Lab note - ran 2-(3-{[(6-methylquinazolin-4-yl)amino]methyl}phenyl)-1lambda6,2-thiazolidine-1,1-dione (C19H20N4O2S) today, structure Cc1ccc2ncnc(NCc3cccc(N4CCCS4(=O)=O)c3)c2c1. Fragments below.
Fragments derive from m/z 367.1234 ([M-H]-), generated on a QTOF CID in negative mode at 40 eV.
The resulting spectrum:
Large: 275.1310 [C17H15N4-]. Medium: 156.0567 [C9H6N3-]	158.0727 [C9H8N3-]. Small: 143.0622 [C9H7N2-]	303.1626 [C19H19N4-].
Collision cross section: 185.8
